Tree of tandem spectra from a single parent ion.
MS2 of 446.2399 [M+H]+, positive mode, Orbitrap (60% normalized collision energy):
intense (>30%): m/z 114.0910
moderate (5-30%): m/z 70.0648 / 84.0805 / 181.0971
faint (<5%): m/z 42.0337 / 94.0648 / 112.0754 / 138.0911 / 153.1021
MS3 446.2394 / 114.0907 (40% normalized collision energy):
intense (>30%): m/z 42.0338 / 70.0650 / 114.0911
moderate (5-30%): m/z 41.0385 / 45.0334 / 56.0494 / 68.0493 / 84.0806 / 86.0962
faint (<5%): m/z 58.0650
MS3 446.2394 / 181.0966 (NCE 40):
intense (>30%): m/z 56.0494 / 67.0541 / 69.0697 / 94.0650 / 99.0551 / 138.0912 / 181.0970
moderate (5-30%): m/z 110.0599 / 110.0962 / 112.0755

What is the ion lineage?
C22H32N5O5+, minus C16H20N4O4 gives C6H12NO+
C22H32N5O5+, minus C13H19N3O3 gives C9H13N2O2+
Molecular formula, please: C22H31N5O5. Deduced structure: C1COCCN1CCNC(=O)C1CCN(c2nc(-c3ccc(OC)c(OC)c3)no2)CC1. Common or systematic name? 1-[3-(3,4-DIMETHOXYPHENYL)-1,2,4-OXADIAZOL-5-YL]-N-[2-(MORPHOLIN-4-YL)ETHYL]PIPERIDINE-4-CARBOXAMIDE.
